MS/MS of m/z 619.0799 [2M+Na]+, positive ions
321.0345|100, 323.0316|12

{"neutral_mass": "298.0446", "formula": "C12H14N2O3S2", "instrument": "Bruker timsTOF Pro 2", "collision_energy": "stepped 20/40/60 eV", "ccs": "239.6"}
